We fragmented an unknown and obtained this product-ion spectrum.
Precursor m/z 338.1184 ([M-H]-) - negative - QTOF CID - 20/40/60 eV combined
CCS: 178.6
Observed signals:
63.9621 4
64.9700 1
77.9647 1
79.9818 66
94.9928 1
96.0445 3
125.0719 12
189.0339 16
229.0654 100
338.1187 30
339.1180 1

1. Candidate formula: C15H21N3O4S
2. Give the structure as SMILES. Cc1ccc(C2CCCN2S(=O)(=O)NCc2c(C)noc2C)o1
